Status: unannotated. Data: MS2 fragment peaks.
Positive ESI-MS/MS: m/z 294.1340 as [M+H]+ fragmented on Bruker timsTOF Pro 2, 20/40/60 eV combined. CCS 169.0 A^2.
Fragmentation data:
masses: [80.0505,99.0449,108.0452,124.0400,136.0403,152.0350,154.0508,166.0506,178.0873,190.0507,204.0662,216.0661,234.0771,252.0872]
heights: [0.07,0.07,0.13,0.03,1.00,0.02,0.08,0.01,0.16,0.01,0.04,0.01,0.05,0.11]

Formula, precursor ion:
C15H20NO5+
m/z 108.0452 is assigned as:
C6H6NO+
Neutral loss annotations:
C3H6 (propene) to 252.0872
What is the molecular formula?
C15H19NO5
Degrees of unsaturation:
7
Putative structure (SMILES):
C1OCCC1C(=O)Nc1cc(C(=O)O)ccc1OC(C)C
Chemical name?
3-(oxolane-3-amido)-4-(propan-2-yloxy)benzoic acid
